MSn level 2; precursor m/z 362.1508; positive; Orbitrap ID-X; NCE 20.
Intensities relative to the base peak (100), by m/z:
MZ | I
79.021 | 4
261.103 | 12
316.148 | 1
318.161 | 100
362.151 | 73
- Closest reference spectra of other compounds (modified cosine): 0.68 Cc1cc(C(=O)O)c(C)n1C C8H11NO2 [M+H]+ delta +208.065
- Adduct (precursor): [M+H]+
- Which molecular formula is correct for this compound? C18H20FN3O4
- Annotate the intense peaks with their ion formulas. 318.161 C17H21FN3O2+, 261.103 C14H14FN2O2+
- State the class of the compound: Quinolines and derivatives / Quinoline carboxylic acids
- Proposed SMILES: CC1COc2c(N3CCN(C)CC3)c(F)cc3c(=O)c(C(=O)O)cn1c23
- What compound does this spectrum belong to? Levofloxacin
